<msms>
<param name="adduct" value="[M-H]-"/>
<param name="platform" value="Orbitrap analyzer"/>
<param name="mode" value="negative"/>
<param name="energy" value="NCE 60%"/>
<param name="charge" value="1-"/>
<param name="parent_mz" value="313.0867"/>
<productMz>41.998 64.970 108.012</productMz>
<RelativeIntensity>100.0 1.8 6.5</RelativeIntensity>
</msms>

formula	C13H18N2O5S
smiles	N(C)(C)S(=O)(=O)c1cccc(C(=O)NCC(C)C(=O)O)c1
